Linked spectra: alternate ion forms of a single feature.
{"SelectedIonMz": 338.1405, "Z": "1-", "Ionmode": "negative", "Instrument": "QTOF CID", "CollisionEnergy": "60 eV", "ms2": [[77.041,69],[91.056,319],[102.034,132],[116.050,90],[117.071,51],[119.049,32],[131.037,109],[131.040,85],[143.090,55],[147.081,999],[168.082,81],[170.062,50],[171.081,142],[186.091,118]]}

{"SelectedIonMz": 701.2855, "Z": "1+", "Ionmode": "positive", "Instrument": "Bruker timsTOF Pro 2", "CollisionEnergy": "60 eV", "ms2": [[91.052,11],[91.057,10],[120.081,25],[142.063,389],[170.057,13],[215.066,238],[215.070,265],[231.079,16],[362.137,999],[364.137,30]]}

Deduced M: 339.1478 from 338.1405 as [M-H]-, 339.1481 from 701.2855 as [2M+Na]+.
Q: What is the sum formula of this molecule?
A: C20H21NO4
Q: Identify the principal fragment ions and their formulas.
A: from the [2M+Na]+ precursor, 362.137 C20H21NNaO4+, 215.070 C13H11O3+, 142.063 C8H9NNa+
Q: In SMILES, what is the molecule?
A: O=C(O)CN(Cc1ccccc1)C(=O)c1cccc(C2CCOC2)c1
